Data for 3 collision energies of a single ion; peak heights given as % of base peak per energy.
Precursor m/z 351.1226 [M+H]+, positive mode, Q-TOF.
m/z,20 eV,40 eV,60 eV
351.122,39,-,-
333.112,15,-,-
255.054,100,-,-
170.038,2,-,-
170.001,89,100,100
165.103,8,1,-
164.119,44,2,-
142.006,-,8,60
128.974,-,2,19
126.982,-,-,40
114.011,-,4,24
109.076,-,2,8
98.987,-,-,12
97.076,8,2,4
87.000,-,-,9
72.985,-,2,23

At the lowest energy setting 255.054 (C11H12ClN2O3+) is the base peak; at the highest, 170.001 (C7H5ClNO2+) is.
Fragments	333.112 C16H18ClN4O2+; 255.054 C11H12ClN2O3+; 170.001 C7H5ClNO2+; 164.119 C9H14N3+; 142.006 C6H5ClNO+; 114.011 C5H5ClN+; 98.987 C4H2ClN+
Formula	C16H19ClN4O3
Smiles	COc1ncc(C(=O)NC2CCOC2c2cnn(C)c2C)cc1Cl
